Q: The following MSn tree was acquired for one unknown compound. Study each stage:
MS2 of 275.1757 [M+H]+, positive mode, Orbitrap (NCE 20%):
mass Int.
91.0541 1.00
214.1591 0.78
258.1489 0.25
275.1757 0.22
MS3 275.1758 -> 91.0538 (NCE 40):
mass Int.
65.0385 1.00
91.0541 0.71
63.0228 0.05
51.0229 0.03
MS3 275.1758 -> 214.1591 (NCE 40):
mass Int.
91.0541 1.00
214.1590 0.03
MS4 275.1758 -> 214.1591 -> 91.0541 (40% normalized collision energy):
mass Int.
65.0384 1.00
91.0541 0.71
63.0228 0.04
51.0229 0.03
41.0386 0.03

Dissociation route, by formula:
C16H23N2O2+ -(C9H16N2O2)-> C7H7+
C16H23N2O2+ -(CH3NO2)-> C15H20N+ -(C8H13N)-> C7H7+
Formula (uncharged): C16H22N2O2
Structure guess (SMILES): NC12CCCC(NC(=O)OCc3ccccc3)(CC1)C2
